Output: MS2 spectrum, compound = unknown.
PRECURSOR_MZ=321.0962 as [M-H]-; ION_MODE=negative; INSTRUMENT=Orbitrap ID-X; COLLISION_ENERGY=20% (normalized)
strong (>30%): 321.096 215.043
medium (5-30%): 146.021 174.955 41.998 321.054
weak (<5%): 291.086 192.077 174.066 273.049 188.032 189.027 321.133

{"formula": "C15H13F3N4O", "smiles": "O=C(NC1CN(c2ccccn2)C1)c1ccc(C(F)(F)F)nc1"}
